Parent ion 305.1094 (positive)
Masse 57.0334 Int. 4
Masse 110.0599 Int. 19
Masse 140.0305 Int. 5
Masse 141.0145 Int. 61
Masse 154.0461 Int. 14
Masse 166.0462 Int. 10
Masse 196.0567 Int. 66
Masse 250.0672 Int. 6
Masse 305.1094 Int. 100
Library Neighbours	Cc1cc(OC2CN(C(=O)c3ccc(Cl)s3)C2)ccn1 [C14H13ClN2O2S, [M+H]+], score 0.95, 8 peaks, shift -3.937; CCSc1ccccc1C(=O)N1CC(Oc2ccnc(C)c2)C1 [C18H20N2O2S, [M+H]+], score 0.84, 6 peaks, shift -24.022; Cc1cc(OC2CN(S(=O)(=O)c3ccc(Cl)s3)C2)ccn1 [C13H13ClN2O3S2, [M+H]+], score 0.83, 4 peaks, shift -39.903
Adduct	[M+H]+
Candidate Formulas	C16H14F2N2O2 (-0.7 ppm), C19H13FN2O (+3.1 ppm), C12H23Cl2FO3 (+4.3 ppm); 27 CHNOPSFCl formulas within 5 ppm
Formula	C16H14F2N2O2
Rdbe	10
Instrument	Orbitrap ID-X
Collision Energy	NCE 20
